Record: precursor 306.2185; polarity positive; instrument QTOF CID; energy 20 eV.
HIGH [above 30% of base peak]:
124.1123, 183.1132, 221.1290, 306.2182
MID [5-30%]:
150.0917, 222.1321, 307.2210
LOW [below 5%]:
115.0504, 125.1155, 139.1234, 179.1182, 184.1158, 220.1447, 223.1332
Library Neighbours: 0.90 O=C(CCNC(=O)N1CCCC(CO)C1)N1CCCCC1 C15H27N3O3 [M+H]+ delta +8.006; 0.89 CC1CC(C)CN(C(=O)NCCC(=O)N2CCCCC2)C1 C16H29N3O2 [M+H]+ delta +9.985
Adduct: [M+H]+
Neutral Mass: 305.2103
Candidate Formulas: C17H27N3O2 (+2.9 ppm), C14H31N3O2S (-8.1 ppm), C12H25F2N7 (-8.9 ppm); 9 CHNOPSFCl formulas within 10 ppm
Formula: C17H27N3O2
Fragments: 221.1290 C12H17N2O2+; 183.1132 C9H15N2O2+; 179.1182 C10H15N2O+; 150.0917 C9H12NO+; 139.1234 C8H15N2+; 124.1123 C8H14N+; 115.0504 C4H7N2O2+
Smiles: O=C(CCNC(=O)N1CC2CC=CCC2C1)NC1CCCC1
